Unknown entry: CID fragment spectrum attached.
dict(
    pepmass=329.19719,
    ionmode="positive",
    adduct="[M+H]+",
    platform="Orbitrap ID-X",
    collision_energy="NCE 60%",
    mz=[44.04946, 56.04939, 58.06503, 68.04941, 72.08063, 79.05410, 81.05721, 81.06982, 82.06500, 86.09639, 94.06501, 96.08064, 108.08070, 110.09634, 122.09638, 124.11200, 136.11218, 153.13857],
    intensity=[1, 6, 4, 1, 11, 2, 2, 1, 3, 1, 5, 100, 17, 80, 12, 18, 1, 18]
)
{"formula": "C18H24N4O2", "smiles": "COc1ccc(-c2noc(C(C)N3CCC4(CCNC4)C3)n2)cc1"}
